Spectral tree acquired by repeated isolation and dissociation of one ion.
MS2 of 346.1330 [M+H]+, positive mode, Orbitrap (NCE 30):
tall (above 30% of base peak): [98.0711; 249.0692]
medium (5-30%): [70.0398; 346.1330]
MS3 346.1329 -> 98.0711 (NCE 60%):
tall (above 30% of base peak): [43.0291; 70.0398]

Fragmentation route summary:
C16H20N5O2S+ -(C12H12N2O2S)-> C4H8N3+
FORMULA	C16H19N5O2S
SMILES	CCn1cnnc1C1CCCCN1S(=O)(=O)c1cccc(C#N)c1
